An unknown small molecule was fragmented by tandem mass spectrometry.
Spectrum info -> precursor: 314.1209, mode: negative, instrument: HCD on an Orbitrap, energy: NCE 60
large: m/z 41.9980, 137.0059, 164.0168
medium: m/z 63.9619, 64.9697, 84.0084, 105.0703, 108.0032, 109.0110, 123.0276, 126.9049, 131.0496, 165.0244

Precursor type [M-H]-; M(neutral) = 314.1209 + 1.0073 = 315.1282 Da.
The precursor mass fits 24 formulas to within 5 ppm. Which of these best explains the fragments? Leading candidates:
C11H18FN7OS +1.3 ppm, 85%
C8H19F2N7O2S -2.3 ppm, 60%
C18H21NO2S -3.6 ppm, 96%
The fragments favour C18H21NO2S (-3.6 ppm; RDBE 9).
Taking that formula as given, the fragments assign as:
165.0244 C8H7NOS-, loss of C10H13O
164.0168 C8H6NOS-, loss of C10H14O
137.0059 C7H5OS-, loss of C11H15NO
109.0110 C6H5S-, loss of C12H15NO2
105.0703 C8H9-, loss of C10H11NO2S
84.0084 C3H2NO2-, loss of C15H18S
41.9980 CNO-, loss of C17H20OS; cyanate
Substructure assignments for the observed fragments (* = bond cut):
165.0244 *NCC(O)c1ccc(S*)cc1
164.0168 *NCC(O)c1ccc(S*)cc1
137.0059 *Sc1ccc(C(*)O)cc1
109.0110 *Sc1ccc(*)cc1
The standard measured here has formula C18H21NO2S and structure c1(SC)ccc(C(O)CNC(=O)Cc2cccc(C)c2)cc1.
